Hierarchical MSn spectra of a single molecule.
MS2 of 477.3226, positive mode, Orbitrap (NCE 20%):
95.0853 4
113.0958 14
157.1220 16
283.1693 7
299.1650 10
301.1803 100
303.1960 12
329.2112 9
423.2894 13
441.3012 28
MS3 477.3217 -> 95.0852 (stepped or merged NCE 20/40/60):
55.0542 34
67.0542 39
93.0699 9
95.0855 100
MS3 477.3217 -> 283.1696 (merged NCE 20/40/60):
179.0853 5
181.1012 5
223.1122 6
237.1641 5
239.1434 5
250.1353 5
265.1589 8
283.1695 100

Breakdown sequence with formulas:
C28H45O6+ -(C21H34O6)-> C7H11+
C28H45O6+ -(C9H22O4)-> C19H23O2+
ADDUCT	[M+H-H2O]+
FORMULA	C28H46O7
SMILES	CC(CC(O)C(C)(O)C1CCC2(O)C3=CC(=O)C4CC(O)C(O)CC4(C)C3CCC12C)C(C)(C)O
NAME	Makisteron-A
REPORTED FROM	Taxus cuspidata, Rhaponticum carthamoides and others
